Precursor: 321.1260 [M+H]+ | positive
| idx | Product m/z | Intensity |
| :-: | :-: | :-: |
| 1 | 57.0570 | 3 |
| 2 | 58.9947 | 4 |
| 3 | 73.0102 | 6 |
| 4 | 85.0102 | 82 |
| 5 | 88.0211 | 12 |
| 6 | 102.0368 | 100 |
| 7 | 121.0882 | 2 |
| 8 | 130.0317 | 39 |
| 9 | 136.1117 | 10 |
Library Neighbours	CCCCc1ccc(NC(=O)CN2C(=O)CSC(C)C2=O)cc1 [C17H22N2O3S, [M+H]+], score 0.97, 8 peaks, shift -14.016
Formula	C16H20N2O3S
Smiles	Cc1cc(C)c(NC(=O)CN2C(=O)CSC(C)C2=O)c(C)c1
Instrument	Orbitrap ID-X
Collision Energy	60% (normalized)
